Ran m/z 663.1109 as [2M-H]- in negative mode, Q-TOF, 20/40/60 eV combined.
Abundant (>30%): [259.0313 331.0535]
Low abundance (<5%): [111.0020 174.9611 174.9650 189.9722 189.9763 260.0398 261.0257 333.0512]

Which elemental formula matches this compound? C13H17ClN2O4S. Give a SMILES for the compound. O=C(O)CCN1CCN(S(=O)(=O)c2ccc(Cl)cc2)CC1. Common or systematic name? 3-[4-(4-chlorobenzenesulfonyl)piperazin-1-yl]propanoic acid.
